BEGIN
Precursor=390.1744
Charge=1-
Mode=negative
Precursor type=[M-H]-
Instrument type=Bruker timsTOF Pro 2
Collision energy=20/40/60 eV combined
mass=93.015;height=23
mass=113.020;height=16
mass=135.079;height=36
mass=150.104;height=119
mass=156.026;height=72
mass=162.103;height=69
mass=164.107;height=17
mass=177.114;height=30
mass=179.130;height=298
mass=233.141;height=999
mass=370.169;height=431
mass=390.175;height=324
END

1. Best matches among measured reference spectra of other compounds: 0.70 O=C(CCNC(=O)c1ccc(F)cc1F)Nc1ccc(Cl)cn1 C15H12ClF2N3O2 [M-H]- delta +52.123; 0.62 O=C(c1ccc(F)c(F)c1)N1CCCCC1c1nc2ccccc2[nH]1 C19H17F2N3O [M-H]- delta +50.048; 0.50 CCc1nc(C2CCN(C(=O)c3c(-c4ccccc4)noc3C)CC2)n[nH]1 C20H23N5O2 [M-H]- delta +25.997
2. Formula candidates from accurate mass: C19H31F2NOS2 (+0.4 ppm), C19H23F2N5O2 (-0.8 ppm), C14H32ClFN3O4P (+3.5 ppm), C17H31ClN3O3P (+6.4 ppm), C14H23F2N7O4 (+9.5 ppm); 77 CHNOPSFCl formulas within 10 ppm
3. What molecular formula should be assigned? C19H23F2N5O2
4. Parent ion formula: C19H22F2N5O2-
5. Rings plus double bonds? 10
6. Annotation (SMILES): c1cc(C(=O)NCCC(=O)N2CCC(c3n[nH]c(CC)n3)CC2)c(F)cc1F
